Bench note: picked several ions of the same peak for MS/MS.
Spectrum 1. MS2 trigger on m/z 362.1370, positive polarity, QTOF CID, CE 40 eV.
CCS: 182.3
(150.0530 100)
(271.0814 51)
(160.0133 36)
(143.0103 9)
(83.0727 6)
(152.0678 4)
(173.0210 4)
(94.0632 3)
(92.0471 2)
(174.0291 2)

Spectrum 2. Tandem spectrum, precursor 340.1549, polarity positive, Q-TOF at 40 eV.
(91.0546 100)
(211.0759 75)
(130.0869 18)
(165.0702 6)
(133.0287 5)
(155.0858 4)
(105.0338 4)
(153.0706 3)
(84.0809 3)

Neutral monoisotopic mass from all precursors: 339.1478 from 362.1370 as [M+Na]+, 339.1476 from 340.1549 as [M+H]+.
Formula	C20H21NO4
Fragments	from the [M+Na]+ precursor, 271.0814 C13H14NNaO4+, 160.0133 C7H5NaO3+, 150.0530 C6H9NNaO2+, 143.0103 C7H4NaO2+, 83.0727 C5H9N+
Smiles	C(=O)(COC(=O)c1ccccc1OCc1ccccc1)N1CCCC1
